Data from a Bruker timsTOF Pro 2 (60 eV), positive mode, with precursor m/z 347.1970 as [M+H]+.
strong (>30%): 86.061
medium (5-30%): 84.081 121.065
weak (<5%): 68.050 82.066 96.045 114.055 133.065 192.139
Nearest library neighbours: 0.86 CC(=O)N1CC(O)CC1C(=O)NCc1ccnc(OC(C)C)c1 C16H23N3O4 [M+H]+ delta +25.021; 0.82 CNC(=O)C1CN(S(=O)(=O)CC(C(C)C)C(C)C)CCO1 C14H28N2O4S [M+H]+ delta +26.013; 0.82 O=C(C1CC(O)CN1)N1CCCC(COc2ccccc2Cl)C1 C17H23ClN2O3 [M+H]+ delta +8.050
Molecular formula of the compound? C19H26N2O4
Best-matching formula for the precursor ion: C19H27N2O4+
Fragment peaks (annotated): 121.065 C8H9O+, 86.061 C4H8NO+, 84.081 C5H10N+
Fingerprint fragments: 84.081 = tetrahydropyridinium (piperidine type)
Give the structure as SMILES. COc1ccc(C2CCN(C(=O)C3CN(C(C)=O)CCO3)CC2)cc1
